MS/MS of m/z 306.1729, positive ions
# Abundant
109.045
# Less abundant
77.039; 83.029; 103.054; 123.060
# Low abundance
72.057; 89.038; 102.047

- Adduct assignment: [M+H]+
- Possible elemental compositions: C17H24ClN3 (-0.8 ppm), C15H20FN5O (+1.4 ppm), C13H25FN3O2P (-4.0 ppm), C14H25ClFN3O (-4.6 ppm), C18H19N5 (+5.2 ppm); 17 CHNOPSFCl formulas within 10 ppm
- Formula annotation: C15H20FN5O
- Composition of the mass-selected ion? C15H21FN5O+
- Any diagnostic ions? 109.045 = fluorobenzyl
- Anyone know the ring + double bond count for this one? 8
- Functional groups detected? amide, benzene ring, aryl fluoride
- Putative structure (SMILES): C(=O)(Cn1cnnn1)NC(CC(C)(C)C)c1ccc(F)cc1
- So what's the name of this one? N-[1-(4-fluorophenyl)-3,3-dimethylbutyl]-2-(1H-1,2,3,4-tetrazol-1-yl)acetamide
- Instrument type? Bruker timsTOF Pro 2
- CE: 60 eV
- CCS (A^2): 183.4
